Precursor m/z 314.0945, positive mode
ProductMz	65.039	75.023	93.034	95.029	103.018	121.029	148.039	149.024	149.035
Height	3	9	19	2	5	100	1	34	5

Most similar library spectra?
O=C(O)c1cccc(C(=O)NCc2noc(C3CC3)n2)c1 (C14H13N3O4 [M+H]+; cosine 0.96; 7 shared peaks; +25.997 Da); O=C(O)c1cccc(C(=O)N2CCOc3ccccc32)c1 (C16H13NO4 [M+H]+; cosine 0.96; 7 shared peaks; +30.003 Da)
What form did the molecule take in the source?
[M+H]+
MolecularFormula:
C16H12FN3O3
Parent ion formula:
C16H13FN3O3+
Suggested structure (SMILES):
Cn1c(NC(=O)c2cccc(C(=O)O)c2)nc2cc(F)ccc21
MS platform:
Bruker timsTOF Pro 2
Which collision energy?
60 eV
CCS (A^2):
172.7
